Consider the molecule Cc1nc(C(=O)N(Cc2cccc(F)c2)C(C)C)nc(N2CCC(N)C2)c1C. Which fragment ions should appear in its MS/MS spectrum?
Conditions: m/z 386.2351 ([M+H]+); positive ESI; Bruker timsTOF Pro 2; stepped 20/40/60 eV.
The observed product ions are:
(109.046 0.16)(C7H6F+)  (163.099 0.27)  (174.103 0.03)(C10H12N3+)  (191.130 0.10)  (201.114 0.03)  (344.189 0.11)(C18H23FN5O+)  (386.237 1.00)(C21H29FN5O+)
CCS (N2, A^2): 192.5
